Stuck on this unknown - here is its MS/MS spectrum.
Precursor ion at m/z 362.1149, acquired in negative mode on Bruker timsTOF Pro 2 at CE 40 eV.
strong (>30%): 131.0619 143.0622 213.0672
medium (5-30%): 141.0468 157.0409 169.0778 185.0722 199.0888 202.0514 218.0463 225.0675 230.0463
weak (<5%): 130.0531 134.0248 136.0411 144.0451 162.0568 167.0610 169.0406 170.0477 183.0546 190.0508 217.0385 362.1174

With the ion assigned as [M-H]-, the free molecule has mass 362.1149 + 1.0073 = 363.1222.
Tolerance 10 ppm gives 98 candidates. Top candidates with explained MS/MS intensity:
C20H17N3O4 +0.7 ppm, 99%
C13H17N9O2S -1.1 ppm, 99%
C10H15F2N9O4 +1.8 ppm, 99%
C17H18FN3O5 -2.4 ppm, 99%
Parsimony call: C20H17N3O4 (+0.7 ppm, RDBE 14) beats C13H17N9O2S, which covers the fragments equally but needs more heteroatom kinds.
Diagnostic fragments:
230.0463 C12H8NO4-, loss of C8H8N2
225.0675 C13H9N2O2-, loss of C7H7NO2
213.0672 C12H9N2O2-, loss of C8H7NO2
185.0722 C11H9N2O-, loss of C9H7NO3
169.0778 C11H9N2-, loss of C9H7NO4
157.0409 C9H5N2O-, loss of C11H11NO3
143.0622 C9H7N2-, loss of C11H9NO4
141.0468 C9H5N2-, loss of C11H11NO4
131.0619 C8H7N2-, loss of C12H9NO4
Verdict: 1-(1,3-dioxaindan-5-yl)-N-(1H-indol-4-yl)-5-oxopyrrolidine-3-carboxamide, formula C20H17N3O4, SMILES O=C(Nc1cccc2[nH]ccc12)C1CC(=O)N(c2ccc3c(c2)OCO3)C1.
